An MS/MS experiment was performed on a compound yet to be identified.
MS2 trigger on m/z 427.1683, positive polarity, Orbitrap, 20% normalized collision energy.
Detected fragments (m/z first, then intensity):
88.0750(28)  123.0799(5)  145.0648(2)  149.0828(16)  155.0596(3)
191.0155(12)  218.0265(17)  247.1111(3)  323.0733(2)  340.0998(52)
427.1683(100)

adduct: [M+H]+
formula: C23H26N2O4S
smiles: COc1cccc(C(CNS(=O)(=O)c2cccc3ccccc23)N2CCOCC2)c1
